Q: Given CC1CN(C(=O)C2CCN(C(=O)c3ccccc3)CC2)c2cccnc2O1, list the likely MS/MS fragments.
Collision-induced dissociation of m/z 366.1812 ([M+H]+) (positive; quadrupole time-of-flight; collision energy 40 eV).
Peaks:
105.0339 100%; 151.0872 29%; 77.0389 13%; 188.1078 12%; 110.0480 10%
CCS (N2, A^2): 193.4
